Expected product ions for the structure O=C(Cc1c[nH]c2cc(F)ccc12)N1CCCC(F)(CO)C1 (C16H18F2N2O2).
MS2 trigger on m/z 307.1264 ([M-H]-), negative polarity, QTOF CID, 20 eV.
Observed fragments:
- > 30 %: 287.121 [C16H16FN2O2-] 307.126 [C16H17F2N2O2-]
- 5–30 %: 94.066 [C6H8N-] 174.036 [C10H5FNO-]
